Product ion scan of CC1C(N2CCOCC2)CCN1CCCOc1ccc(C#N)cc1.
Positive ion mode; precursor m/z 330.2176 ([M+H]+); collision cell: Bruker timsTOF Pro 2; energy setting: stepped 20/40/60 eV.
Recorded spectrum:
             m/z    intensità [%]
         82.0656             18.1
         83.0728             18.7
         97.0893             26.5
         98.0971             37.9
        110.0973             15.8
        132.0453              9.4
        243.1496            100.0
        330.2180             83.8
